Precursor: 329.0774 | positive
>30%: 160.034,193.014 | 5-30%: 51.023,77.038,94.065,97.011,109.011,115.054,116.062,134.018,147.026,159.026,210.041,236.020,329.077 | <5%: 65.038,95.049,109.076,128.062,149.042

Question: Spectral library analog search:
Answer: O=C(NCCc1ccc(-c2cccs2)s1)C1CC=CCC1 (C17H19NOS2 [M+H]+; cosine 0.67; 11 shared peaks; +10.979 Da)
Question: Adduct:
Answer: [M+H]+
Question: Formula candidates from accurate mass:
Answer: C17H16N2OS2 (-0.9 ppm), C10H13FN8S2 (+3.8 ppm), C12H16F3O5P (+4.2 ppm), C11H18ClF5OS (+4.3 ppm); 45 CHNOPSFCl formulas within 5 ppm
Question: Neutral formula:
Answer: C17H16N2OS2
Question: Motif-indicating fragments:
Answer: 77.038 = phenyl
Question: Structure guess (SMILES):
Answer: O=C(NCCc1ccc(-c2cccs2)s1)Nc1ccccc1
Question: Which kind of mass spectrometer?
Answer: Orbitrap ID-X, MSn scans merged into one pseudo-MS2
Question: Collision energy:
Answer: merged NCE 15/20/40/60
